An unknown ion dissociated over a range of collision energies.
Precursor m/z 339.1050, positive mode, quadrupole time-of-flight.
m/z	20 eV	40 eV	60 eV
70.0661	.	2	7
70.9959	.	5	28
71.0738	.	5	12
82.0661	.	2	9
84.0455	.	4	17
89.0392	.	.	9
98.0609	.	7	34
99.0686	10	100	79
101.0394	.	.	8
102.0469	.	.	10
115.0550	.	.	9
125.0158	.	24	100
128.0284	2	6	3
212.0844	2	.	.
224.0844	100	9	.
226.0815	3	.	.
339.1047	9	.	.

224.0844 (C12H15ClNO+) is most intense at low collision energy but is overtaken by 125.0158 (C7H6Cl+) at high collision energy.
Identify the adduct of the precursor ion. [M+H]+
Formula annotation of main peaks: 224.0844 C12H15ClNO+; 125.0158 C7H6Cl+; 102.0469 C8H6+; 98.0609 C5H8NO+; 84.0455 C4H6NO+; 71.0738 C4H9N+
Predicted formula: C15H19ClN4OS
Structural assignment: CN1CCOC(C(NCc2csnn2)c2ccc(Cl)cc2)C1
